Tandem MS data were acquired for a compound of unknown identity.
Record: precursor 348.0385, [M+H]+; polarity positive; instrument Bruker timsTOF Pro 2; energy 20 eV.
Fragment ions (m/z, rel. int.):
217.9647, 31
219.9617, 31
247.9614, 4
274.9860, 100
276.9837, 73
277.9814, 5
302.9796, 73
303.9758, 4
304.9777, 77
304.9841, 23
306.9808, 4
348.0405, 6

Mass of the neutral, [M+H]+ basis: 348.0385 - 1.0073 = 347.0312 Da
The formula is C12H18BrN3O2S (+2.6 ppm, RDBE 5).
Formulas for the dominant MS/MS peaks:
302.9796 C10H12BrN2O2S+, loss of dimethylamine or ethylamine (C2H7N)
274.9860 C9H12BrN2OS+, loss of C3H7NO
217.9647 C7H9BrNS+, loss of C5H10N2O2
Which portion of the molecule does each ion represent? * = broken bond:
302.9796 *C(C(=O)N(C)CC(=O)NC)c1cc(Br)cs1
274.9860 *N(C)C(=O)C(c1cc(Br)cs1)N(C)C
217.9647 *C(c1cc(Br)cs1)N(C)C
Record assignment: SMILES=CNC(=O)CN(C)C(=O)C(c1cc(Br)cs1)N(C)C; formula=C12H18BrN3O2S
